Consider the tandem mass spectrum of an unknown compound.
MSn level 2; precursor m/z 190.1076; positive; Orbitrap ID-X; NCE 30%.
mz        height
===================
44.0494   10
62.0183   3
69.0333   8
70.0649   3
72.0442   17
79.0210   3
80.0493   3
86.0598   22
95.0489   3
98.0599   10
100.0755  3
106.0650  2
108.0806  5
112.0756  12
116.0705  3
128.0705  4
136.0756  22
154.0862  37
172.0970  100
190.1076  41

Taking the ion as [M+H]+, the neutral mass is 190.1076 - 1.0073 = 189.1003 Da.
Which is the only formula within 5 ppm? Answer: C8H15NO4 (+1.1 ppm, RDBE 2).
Annotated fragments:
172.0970 C8H14NO3+, loss of water (H2O)
154.0862 C8H12NO2+, loss of two waters (H4O2)
136.0756 C8H10NO+, loss of H6O3
86.0598 C4H8NO+, loss of C4H8O3
72.0442 C3H6NO+, loss of C5H10O3
Likely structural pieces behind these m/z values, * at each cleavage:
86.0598 *C1C(O)CCN1*
Identified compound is castanospermine; C8H15NO4; OC1CN2CCC(O)C2C(O)C1O
Natural-product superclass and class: Alkaloids; Lysine alkaloids; Indolizidine alkaloids
